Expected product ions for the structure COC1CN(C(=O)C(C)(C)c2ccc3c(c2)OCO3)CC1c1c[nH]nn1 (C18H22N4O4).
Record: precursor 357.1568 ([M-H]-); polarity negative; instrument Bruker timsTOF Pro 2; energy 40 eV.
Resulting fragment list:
82.0406	8
107.0497	13
118.0407	42
123.0435	16
133.0516	63
134.0590	25
135.0671	100
138.0660	23
162.0538	22
167.0936	12
325.1296	65
357.1569	31
CCS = 191.3
